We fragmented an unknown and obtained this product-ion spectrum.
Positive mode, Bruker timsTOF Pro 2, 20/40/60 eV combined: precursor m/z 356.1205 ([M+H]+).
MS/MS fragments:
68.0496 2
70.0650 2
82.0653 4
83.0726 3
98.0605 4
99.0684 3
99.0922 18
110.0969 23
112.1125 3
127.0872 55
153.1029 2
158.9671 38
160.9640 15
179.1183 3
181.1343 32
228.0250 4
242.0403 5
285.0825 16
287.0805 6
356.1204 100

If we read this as [M+H]+, the neutral should be 356.1205 - 1.0073 = 355.1132 Da.
Accurate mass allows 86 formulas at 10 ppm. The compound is C16H22ClN3O2S (+3.1 ppm, 7 rings plus double bonds).
Fragment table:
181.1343 C10H17N2O+, loss of C6H6ClNOS
158.9671 C6H4ClOS+, loss of C10H19N3O
127.0872 C6H11N2O+, loss of C10H12ClNOS
110.0969 C7H12N+, loss of C9H11ClN2O2S
99.0922 C5H11N2+, loss of C11H12ClNO2S
Structural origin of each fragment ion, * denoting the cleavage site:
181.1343 *C1CCN(C2CCN(C)C2=O)CC1
158.9671 *C(=O)c1scc(C)c1Cl
99.0922 *NC1CCN(*)CC1
Assigned: 3-chloro-4-methyl-N-[1-(1-methyl-2-oxopyrrolidin-3-yl)piperidin-4-yl]thiophene-2-carboxamide / C16H22ClN3O2S / c1(Cl)c(C)csc1C(=O)NC1CCN(C2CCN(C)C2=O)CC1
